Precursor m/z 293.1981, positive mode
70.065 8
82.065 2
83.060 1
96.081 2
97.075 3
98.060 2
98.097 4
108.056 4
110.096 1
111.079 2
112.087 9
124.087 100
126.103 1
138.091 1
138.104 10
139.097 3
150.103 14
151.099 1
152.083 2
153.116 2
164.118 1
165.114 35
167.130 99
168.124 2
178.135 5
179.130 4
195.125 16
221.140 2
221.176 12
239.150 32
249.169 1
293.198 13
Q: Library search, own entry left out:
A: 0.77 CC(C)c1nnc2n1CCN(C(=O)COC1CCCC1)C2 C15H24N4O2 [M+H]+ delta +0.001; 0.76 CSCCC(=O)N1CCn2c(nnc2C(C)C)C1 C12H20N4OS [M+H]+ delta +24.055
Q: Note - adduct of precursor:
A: [M+H]+
Q: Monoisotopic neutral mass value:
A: 292.1899
Q: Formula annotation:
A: C15H24N4O2
Q: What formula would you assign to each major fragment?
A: 239.150 C11H19N4O2+; 195.125 C9H15N4O+; 167.130 C8H15N4+; 165.114 C8H13N4+; 124.087 C6H10N3+
Q: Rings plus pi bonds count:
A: 6
Q: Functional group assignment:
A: amide
Q: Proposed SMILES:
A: CC(OCC1CC1)C(=O)N1CCn2c(nnc2C(C)C)C1
Q: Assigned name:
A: 2-(cyclopropylmethoxy)-1-[3-(propan-2-yl)-5H,6H,7H,8H-[1,2,4]triazolo[4,3-a]pyrazin-7-yl]propan-1-one
Q: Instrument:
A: Bruker timsTOF Pro 2
Q: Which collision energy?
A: 40 eV
Q: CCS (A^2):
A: 170.5
